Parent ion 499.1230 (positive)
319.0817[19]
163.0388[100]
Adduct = [M+H-H2O]+
Candidate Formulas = C22H28Cl2FN4O3P (+0.5 ppm), C25H24O12 (-0.9 ppm), C20H24F4O11 (+1.6 ppm), C37H21ClO (-3.5 ppm), C19H25F5N4O3S2 (-4.9 ppm); 283 CHNOPSFCl formulas within 5 ppm
Formula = C25H24O12
Np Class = Shikimates and Phenylpropanoids > Phenylpropanoids (C6-C3) > Cinnamic acids and derivatives
Smiles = O=C(C=Cc1ccc(O)c(O)c1)OC1CC(O)(C(=O)O)CC(OC(=O)C=Cc2ccc(O)c(O)c2)C1O
Name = Dicaffeoylquinic acid
Main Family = Asteraceae
Instrument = Orbitrap ID-X
Collision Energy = NCE 30%
